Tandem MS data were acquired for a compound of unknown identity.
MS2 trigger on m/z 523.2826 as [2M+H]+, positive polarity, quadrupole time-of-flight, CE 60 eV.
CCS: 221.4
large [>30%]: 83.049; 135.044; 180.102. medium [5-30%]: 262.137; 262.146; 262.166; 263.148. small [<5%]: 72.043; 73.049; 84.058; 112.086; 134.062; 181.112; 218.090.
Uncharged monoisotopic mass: 261.1365. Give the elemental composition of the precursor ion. C30H39N2O6+. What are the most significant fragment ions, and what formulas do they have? 262.146 C15H20NO3+; 180.102 C10H14NO2+; 135.044 C8H7O2+; 83.049 C5H7O+; 72.043 C3H6NO+. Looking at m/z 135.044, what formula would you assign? C8H7O2+. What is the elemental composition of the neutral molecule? C15H19NO3. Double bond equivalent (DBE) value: 7. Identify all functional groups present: ester, amide, benzene ring. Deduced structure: Cc1ccc(C(=O)N(C)C)cc1OC(=O)C1CC1C.
